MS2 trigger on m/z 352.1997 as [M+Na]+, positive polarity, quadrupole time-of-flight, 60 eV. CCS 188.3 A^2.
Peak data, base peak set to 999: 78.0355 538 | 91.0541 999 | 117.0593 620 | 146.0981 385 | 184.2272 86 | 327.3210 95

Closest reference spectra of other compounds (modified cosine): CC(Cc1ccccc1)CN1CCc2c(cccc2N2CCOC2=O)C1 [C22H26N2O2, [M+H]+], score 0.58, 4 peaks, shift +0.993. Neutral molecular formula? C19H27N3O2. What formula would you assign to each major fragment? 146.0981 C10H12N+; 117.0593 C8H7N+; 91.0541 C7H7+; 78.0355 C5H4N+. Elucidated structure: CC(=O)Nc1cccc(CNC(=O)NC(C)C2CC3CCC2C3)c1.
